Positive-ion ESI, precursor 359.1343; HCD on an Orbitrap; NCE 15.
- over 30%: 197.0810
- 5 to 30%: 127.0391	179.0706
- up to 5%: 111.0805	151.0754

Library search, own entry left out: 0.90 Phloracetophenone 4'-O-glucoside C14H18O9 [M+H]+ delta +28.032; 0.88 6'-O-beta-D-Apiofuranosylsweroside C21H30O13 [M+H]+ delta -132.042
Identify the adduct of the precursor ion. [M+H]+
Formula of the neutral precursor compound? C16H22O9
Which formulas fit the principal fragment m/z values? 197.0810 C10H13O4+; 179.0706 C10H11O3+; 127.0391 C6H7O3+
NPClassifier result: Terpenoids > Monoterpenoids > Secoiridoid monoterpenoids
What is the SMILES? C=CC1C(OC2OC(CO)C(O)C(O)C2O)OC=C2C(=O)OCCC21
Name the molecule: Sweroside
Which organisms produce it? Swertia japonica, Lonicera japonica, Gentiana lutea, among others
